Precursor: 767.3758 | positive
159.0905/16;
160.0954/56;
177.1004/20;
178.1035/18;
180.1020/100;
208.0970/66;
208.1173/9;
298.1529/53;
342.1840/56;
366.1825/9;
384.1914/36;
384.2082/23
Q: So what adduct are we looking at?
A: [2M+H]+
Q: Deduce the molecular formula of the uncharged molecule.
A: C21H25N3O4
Q: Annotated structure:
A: C12(CCCCC1)CC(=O)N(CC(=O)N1c3ccccc3NC(=O)CC1C)C2=O
Q: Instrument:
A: Bruker timsTOF Pro 2
Q: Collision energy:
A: 60 eV
Q: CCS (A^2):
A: 274.2
